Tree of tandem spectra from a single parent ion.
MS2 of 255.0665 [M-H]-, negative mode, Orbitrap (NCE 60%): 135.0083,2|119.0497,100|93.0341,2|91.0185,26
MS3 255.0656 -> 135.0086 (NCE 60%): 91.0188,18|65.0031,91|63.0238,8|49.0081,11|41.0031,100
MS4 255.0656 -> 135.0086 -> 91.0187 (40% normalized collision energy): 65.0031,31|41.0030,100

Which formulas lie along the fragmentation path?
C15H11O4- -(C8H8O)-> C7H3O3- -(CO2)-> C6H3O-
1. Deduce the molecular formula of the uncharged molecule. C15H12O4
2. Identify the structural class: Chalcones and dihydrochalcones
3. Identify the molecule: isoliquiritigenin
4. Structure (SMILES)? O=C(C=Cc1ccc(O)cc1)c1ccc(O)cc1O
